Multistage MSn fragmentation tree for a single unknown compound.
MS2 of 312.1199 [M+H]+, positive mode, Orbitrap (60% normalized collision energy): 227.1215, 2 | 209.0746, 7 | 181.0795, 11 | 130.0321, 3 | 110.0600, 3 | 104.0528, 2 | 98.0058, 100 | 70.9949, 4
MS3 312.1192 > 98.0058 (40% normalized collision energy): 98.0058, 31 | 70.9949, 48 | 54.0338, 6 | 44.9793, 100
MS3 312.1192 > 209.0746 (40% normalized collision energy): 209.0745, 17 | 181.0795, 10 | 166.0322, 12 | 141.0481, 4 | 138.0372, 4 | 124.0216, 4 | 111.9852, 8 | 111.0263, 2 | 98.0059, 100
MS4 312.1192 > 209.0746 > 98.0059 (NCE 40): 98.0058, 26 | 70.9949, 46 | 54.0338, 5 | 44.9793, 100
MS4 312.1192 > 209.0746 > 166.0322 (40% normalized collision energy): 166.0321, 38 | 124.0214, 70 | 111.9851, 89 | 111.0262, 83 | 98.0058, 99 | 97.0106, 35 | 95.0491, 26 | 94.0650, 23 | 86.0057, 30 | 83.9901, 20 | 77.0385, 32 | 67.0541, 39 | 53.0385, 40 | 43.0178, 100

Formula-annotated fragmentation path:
C14H22N3OS2+ -(C10H18N2OS)-> C4H4NS+
C14H22N3OS2+ -(C4H9NS)-> C10H13N2OS+ -(C6H9NO)-> C4H4NS+
C14H22N3OS2+ -(C4H9NS)-> C10H13N2OS+ -(C2H5N)-> C8H8NOS+
Candidate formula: C14H21N3OS2. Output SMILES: O=C(C1CCCN(Cc2cncs2)C1)N1CCSCC1.
